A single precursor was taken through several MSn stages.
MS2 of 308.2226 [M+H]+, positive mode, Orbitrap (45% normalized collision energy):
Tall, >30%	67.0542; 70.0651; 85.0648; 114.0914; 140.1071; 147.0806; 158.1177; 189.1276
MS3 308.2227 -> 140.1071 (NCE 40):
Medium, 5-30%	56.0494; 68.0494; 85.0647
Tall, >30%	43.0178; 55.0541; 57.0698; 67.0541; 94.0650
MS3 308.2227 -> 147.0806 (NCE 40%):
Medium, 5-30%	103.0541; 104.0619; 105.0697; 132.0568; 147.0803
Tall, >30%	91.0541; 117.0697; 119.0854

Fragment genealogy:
C18H30NO3+ -(C10H16O2)-> C8H14NO+
C18H30NO3+ -(C8H19NO2)-> C10H11O+
Q: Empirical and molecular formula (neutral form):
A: C18H29NO3
Q: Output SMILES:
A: N(CC(O)COc1cc(C)ccc1C(C)C)CC1CCCO1
